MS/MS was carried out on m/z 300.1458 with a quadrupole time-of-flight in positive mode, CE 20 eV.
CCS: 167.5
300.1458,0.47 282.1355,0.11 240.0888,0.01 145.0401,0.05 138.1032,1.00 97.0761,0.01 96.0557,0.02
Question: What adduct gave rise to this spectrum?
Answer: [M+H]+
Question: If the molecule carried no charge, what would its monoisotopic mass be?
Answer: 299.1382
Question: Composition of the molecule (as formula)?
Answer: C15H17N5O2
Question: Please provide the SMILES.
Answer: CCCn1c(C)nnc1COC(=O)c1cccc2cn[nH]c12
Question: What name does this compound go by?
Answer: (5-methyl-4-propyl-4H-1,2,4-triazol-3-yl)methyl 1H-indazole-7-carboxylate
